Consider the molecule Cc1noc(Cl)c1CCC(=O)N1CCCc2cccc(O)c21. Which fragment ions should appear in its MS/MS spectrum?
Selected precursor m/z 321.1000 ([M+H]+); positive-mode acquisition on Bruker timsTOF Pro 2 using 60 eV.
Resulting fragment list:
strong (>30%): 75.995 94.066 122.060
medium (5-30%): 77.039 103.055 130.065 148.076 158.061
